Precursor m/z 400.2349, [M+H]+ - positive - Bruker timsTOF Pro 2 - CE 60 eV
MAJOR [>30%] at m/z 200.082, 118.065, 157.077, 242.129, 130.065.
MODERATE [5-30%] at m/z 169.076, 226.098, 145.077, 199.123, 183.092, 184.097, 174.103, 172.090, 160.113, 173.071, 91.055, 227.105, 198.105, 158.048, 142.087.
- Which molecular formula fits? C21H29N5O3
- What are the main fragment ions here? 242.129 C14H16N3O+; 226.098 C13H12N3O+; 200.082 C11H10N3O+; 199.123 C13H15N2+; 183.092 C12H11N2+; 174.103 C10H12N3+; 157.077 C10H9N2+; 91.055 C7H7+
- Top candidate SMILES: COC(=O)N1CCC(NC(=O)Nc2cnn(-c3ccccc3C)c2C(C)C)CC1
